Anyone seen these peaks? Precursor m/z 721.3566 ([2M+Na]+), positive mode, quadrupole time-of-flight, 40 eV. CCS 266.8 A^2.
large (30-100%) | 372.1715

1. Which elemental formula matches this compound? C18H27N3O2S
2. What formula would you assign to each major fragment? 372.1715 C18H27N3NaO2S+
